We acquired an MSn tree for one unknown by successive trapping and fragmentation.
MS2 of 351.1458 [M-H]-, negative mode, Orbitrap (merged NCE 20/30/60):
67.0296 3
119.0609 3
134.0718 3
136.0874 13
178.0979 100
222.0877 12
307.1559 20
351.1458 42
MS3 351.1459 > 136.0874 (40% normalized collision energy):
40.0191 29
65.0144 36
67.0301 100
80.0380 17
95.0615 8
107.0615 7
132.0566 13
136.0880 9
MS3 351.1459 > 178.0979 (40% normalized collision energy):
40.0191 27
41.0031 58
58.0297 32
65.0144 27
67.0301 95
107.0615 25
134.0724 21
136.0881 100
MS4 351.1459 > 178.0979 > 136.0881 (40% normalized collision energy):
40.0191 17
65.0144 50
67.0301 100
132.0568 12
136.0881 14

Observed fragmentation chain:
C19H19N4O3- -(C12H9NO3)-> C7H10N3-
C19H19N4O3- -(C10H7NO2)-> C9H12N3O- -(C2H2O)-> C7H10N3-
Suggest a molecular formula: C19H20N4O3
SMILES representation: CC1Cn2nc(C(=O)O)cc2CN1C(=O)CCc1c[nH]c2ccccc12
